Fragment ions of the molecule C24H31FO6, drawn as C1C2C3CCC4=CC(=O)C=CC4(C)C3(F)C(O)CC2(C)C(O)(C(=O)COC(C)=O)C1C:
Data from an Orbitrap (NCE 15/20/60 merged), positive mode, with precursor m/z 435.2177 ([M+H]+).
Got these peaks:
strong (>30%): 309.1847 147.0801 43.0176 319.1689 337.1795 237.1271 121.0644 171.0802 291.1741 397.2010 227.1427 159.0801
